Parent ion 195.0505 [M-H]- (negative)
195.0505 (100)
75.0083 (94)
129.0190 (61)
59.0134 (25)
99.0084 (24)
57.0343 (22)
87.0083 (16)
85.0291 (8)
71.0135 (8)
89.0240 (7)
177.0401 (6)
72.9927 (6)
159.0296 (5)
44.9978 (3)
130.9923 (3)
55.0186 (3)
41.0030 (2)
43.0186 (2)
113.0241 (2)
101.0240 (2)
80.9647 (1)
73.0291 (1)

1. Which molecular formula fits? C6H12O7
2. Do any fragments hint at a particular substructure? 59.0134 = acetate or sugar cross-ring ion
3. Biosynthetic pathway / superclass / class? Carbohydrates / Saccharides / Monosaccharides
4. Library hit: gluconic acid
5. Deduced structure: O=C(O)C(O)C(O)C(O)C(O)CO
6. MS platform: Orbitrap ID-X, MSn scans merged into one pseudo-MS2
7. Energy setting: stepped or merged NCE 20/30/40/60
